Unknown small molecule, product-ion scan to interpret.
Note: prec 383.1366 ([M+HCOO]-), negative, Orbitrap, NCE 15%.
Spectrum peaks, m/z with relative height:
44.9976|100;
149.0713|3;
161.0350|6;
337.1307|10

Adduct [M+HCOO]- -> M = 383.1366 - 44.9982 = 338.1384 Da
5 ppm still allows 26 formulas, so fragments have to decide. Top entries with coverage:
C11H18N10OS -0.5 ppm, 100%
C18H18N4O3 +1.5 ppm, 100%
C15H19FN4O4 -1.9 ppm, 100%
C16H20F2N4S +2.1 ppm, 100%
C16H23N2O4P -3.4 ppm, 100%
Tie-break: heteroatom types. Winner C18H18N4O3 (+1.5 ppm, RDBE 12); runner-up C11H18N10OS needs more element kinds.
Formulas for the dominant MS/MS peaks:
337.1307 C18H17N4O3-, loss of formic acid from the adduct (CH2O2)
161.0350 C8H5N2O2-, loss of C11H14N2O3
149.0713 C8H9N2O-, loss of C11H10N2O4
Output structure O=c1ccc(-c2ccco2)nn1CCNC(=O)Nc1cccc(C)c1, formula C18H18N4O3.
